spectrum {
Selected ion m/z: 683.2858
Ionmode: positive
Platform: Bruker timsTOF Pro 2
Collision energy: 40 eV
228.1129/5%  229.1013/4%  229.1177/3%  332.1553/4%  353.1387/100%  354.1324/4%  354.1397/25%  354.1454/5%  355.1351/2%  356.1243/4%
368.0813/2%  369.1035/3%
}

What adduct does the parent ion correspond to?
[2M+Na]+
What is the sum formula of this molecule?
C20H18N4O
Predicted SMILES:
c1(-c2ccccc2)ncc(C(=O)N2CCN(C)c3ccccc32)cn1
